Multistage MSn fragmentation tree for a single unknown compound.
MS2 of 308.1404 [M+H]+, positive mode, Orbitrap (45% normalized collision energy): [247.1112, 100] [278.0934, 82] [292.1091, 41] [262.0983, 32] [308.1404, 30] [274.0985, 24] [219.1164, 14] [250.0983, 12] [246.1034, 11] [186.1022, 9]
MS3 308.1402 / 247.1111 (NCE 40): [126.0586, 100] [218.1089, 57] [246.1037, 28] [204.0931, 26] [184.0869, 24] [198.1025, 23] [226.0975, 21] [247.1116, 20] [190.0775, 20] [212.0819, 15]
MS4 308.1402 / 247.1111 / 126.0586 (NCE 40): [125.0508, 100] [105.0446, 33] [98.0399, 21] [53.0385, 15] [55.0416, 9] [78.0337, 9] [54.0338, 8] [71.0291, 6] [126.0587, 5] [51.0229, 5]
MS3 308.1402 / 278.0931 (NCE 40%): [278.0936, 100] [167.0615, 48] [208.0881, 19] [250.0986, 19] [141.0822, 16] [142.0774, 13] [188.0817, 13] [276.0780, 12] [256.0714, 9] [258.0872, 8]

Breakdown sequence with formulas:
C15H19FN3O3+, minus C2H5O2 gives C13H14FN3O+, minus C7H7NO gives C6H7FN2+
C15H19FN3O3+, minus C2H6 gives C13H13FN3O3+
{"formula": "C15H18FN3O3", "smiles": "CCc1ncnc(Nc2cc(OC)c(OC)c(OC)c2)c1F"}
